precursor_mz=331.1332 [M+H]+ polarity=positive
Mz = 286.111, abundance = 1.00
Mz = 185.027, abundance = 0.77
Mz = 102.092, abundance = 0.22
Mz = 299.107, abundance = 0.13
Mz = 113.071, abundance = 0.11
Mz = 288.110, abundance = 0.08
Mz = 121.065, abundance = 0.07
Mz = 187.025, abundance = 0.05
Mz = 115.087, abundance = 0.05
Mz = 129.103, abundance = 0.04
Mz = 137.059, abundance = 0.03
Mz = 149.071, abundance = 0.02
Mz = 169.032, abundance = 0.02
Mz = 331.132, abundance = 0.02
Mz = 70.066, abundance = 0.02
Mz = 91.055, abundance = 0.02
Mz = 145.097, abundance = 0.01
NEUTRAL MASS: 330.1249
CANDIDATE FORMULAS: C14H22N2O5S (+3.0 ppm), C11H21ClF2N4O3 (-3.3 ppm), C10H13F3N10 (-5.3 ppm); 63 CHNOPSFCl formulas within 10 ppm
FORMULA: C14H22N2O5S
NEUTRAL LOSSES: CH4O (methanol) to 299.107, CH3NO (formamide (or NH3 + CO)) to 286.111
GROUPS: amide; methoxy; sulfonamide; benzene ring
NAME: 2-[N-(2-methoxyethyl)-4-methoxy-3-methylbenzenesulfonamido]propanamide
SMILES: COCCN(C(C)C(N)=O)S(=O)(=O)c1ccc(OC)c(C)c1
INSTRUMENT: Bruker timsTOF Pro 2
COLLISION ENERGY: 20 eV
CCS: 174.6
